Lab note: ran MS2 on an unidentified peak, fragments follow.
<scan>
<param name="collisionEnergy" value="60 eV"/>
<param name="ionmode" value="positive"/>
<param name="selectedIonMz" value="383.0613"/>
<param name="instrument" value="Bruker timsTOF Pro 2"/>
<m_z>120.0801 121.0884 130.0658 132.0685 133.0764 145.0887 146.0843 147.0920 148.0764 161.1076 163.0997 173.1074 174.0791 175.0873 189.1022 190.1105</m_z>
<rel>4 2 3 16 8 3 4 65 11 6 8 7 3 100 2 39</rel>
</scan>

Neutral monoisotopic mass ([M+H]+): 383.0613 - 1.0073 = 382.0540 Da
Within 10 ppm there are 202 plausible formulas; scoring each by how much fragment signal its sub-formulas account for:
C19H15N2O3PS -0.2 ppm, 100%
C15H16Cl2N6S +1.6 ppm, 100%
C17H16ClFN2O3S -3.7 ppm, 100%
Fragment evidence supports C17H16ClFN2O3S and C15H16Cl2N6S equally; accepted formula C17H16ClFN2O3S at -3.7 ppm with RDBE 10.
Consistent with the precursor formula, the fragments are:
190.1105 C11H14N2O+, loss of C6H3ClFO2S
173.1074 C11H13N2+, loss of C6H4ClFO3S
147.0920 C9H11N2+, loss of C8H6ClFO3S
133.0764 C8H9N2+, loss of C9H8ClFO3S
132.0685 C8H8N2+, loss of C9H9ClFO3S
Possible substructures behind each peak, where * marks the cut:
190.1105 *Nc1ccc2c(c1)C(C)CC(=O)N2C
The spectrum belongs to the C17H16ClFN2O3S compound CC1CC(=O)N(C)c2ccc(NS(=O)(=O)c3cc(F)ccc3Cl)cc21.
